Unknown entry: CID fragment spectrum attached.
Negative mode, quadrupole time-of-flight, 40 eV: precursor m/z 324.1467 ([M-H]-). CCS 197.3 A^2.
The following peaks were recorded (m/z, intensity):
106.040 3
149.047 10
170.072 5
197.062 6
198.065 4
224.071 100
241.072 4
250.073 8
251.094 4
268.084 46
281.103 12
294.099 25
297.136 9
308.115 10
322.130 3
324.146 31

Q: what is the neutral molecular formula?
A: C17H19N5O2
Q: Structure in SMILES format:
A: c1(C(=O)NC(C)CC)ccc(Nc2ncnc3onc(C)c23)cc1
Q: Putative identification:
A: N-(butan-2-yl)-4-({3-methyl-[1,2]oxazolo[5,4-d]pyrimidin-4-yl}amino)benzamide
